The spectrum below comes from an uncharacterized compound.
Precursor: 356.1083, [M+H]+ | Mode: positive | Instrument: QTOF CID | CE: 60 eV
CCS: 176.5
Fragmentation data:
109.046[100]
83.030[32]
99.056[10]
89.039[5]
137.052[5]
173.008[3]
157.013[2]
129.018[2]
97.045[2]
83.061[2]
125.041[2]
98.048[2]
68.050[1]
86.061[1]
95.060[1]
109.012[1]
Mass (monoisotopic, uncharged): 355.1002
Which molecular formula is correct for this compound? C15H18FN3O4S
Note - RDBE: 8
Inferred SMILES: Cc1cccc(F)c1S(=O)(=O)N1CC(O)C(Oc2cnn(C)c2)C1
